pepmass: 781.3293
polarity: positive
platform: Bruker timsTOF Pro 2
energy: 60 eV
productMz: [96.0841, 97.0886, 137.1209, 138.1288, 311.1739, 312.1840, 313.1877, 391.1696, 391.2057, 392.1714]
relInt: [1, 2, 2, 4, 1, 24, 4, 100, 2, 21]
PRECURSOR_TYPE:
[2M+H]+
Give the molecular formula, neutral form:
C20H26N2O4S
What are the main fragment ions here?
138.1288 C9H16N+
Substructure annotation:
amide; sulfone; tertiary amine; benzene ring; piperidine; furan
Structural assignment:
CN1C2CCCC1CC(NC(=O)c1oc3ccccc3c1CS(C)(=O)=O)C2
